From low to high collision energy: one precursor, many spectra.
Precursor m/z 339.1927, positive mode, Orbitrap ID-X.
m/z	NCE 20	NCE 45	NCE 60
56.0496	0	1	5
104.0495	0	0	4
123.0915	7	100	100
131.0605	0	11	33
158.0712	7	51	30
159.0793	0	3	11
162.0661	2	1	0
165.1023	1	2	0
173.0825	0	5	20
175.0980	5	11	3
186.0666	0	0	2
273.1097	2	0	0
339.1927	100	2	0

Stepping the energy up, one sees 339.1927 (C18H23N6O+) lose its lead to 123.0915 (C7H11N2+).
Q: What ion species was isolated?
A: [M+H]+
Q: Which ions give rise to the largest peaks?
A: 175.0980 C9H11N4+, 173.0825 C9H9N4+, 158.0712 C9H8N3+, 131.0605 C8H7N2+, 123.0915 C7H11N2+
Q: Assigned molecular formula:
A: C18H22N6O
Q: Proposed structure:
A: Cc1nn(C)c(C)c1CCC(=O)NCc1ccc(-n2ccnc2)nc1
